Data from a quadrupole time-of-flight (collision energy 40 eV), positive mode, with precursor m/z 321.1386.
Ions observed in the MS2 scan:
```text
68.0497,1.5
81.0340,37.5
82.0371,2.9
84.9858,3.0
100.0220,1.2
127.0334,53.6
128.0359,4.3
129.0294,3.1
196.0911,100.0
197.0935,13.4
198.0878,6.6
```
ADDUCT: [M+H]+
FORMULA: C15H20N4O2S
SMILES: C1CC(C(=O)NCc2ccco2)N(c2nnc(CCC)s2)C1
